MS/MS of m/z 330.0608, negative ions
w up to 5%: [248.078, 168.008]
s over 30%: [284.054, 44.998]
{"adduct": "[M+HCOO]-", "formula": "C10H12ClN5O3", "precursor_ion": "C11H13ClN5O5-", "class": "Purine nucleosides / Purine 2-deoxyribonucleosides", "smiles": "c1nc2c(N)nc(Cl)nc2n1C1CC(O)C(CO)O1", "name": "Cladribine", "instrument": "Orbitrap ID-X", "collision_energy": "NCE 20"}
